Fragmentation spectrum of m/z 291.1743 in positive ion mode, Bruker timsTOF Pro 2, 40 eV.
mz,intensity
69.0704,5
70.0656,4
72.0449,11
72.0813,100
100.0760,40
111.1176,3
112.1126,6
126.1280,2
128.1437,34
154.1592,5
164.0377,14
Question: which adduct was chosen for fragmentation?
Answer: [M+H]+
Question: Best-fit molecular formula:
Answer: C13H26N2O3S
Question: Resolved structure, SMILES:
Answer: CC1CC(C)C(C)N(S(=O)(=O)C(C)C(=O)N(C)C)C1
Question: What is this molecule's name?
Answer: N,N-dimethyl-2-[(2,3,5-trimethylpiperidin-1-yl)sulfonyl]propanamide
